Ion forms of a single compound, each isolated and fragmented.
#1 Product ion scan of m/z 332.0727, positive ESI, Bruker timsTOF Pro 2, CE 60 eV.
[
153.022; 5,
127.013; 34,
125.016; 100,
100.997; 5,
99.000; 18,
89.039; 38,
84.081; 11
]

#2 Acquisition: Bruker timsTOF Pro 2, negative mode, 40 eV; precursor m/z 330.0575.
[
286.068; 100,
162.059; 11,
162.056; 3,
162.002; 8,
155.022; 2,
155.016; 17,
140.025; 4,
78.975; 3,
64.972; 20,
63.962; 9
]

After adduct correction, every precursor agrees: 331.0654 from 332.0727 as [M+H]+; 331.0648 from 330.0575 as [M-H]-.
1. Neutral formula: C14H18ClNO4S
2. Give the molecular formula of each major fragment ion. from the [M+H]+ precursor, 125.016 C7H6Cl+, 89.039 C7H5+, 84.081 C5H10N+
3. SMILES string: Cc1ccc(Cl)c(S(=O)(=O)N2CCCCC2CC(=O)O)c1
